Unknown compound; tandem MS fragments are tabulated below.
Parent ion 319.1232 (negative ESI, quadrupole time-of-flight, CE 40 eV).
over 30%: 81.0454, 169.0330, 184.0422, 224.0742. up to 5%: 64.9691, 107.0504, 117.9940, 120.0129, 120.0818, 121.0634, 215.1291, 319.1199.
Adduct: [M-H]-
Neutral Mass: 320.1307
Precursor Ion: C15H19N4O2S-
Fragments: 184.0422 C8H10NO2S-, 169.0330 C8H9O2S-, 81.0454 C4H5N2-, 64.9691 HO2S-
Formula: C15H20N4O2S
Rdbe: 8
Groups: sulfonamide; benzene ring
Smiles: CCc1cccc(S(=O)(=O)NCc2nnc(C)n2C2CC2)c1
